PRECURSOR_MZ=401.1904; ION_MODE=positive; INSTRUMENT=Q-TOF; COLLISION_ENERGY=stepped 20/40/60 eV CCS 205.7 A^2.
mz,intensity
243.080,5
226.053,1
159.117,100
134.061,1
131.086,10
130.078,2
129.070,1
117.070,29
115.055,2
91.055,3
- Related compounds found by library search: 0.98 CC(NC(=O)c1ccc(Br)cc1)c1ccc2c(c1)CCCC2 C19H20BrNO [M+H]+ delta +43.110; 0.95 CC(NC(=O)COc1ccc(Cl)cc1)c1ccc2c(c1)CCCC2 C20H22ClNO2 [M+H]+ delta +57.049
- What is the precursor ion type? [M+H]+
- Provide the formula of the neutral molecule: C22H28N2O3S
- Annotated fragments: 159.117 C12H15+; 131.086 C10H11+; 117.070 C9H9+
- Key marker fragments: 91.055 = benzyl/tropylium
- List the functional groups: amide; sulfonamide; benzene ring
- Annotated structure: Cc1ccc(S(=O)(=O)N(C)C)cc1C(=O)NC(C)c1ccc2c(c1)CCCC2
- What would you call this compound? 5-(dimethylsulfamoyl)-2-methyl-N-[1-(5,6,7,8-tetrahydronaphthalen-2-yl)ethyl]benzamide
